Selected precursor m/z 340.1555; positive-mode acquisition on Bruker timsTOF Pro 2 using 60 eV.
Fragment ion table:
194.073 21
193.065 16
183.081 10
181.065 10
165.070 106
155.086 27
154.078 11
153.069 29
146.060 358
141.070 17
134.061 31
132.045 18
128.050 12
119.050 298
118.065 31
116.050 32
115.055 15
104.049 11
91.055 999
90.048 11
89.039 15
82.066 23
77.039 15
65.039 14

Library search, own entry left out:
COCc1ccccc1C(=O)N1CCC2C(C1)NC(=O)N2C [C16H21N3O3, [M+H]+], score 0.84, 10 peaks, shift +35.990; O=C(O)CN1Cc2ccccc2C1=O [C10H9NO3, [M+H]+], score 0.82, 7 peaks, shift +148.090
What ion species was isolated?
[M+H]+
Neutral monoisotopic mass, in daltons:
339.1471
What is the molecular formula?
C20H21NO4
State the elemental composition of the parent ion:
C20H22NO4+
Do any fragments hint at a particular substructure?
91.055 = benzyl/tropylium
Functional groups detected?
carboxylic acid, amide, benzene ring, piperidine
Structural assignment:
O=C(O)C1CCN(C(=O)c2ccccc2COc2ccccc2)CC1
